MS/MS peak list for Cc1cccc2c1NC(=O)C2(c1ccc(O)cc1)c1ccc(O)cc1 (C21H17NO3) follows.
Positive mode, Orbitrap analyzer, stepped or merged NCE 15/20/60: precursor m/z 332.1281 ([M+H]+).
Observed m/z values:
165.070   4
167.073   5
182.097   5
183.081   2
210.092   26
211.076   3
223.063   27
238.087   100
